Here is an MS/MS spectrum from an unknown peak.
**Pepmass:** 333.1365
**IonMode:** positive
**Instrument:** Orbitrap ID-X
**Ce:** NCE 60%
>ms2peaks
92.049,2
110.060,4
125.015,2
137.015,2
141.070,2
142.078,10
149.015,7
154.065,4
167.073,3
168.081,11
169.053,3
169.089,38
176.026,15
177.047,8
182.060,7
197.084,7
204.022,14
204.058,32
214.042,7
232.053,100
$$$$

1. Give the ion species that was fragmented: [M+H]+
2. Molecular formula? C18H21ClN2O2
3. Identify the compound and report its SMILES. CCn1cc(-c2ccc(Cl)cc2)cc1C(=O)NCC1CCCO1
4. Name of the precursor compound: 4-(4-CHLOROPHENYL)-1-ETHYL-N-[(OXOLAN-2-YL)METHYL]-1H-PYRROLE-2-CARBOXAMIDE
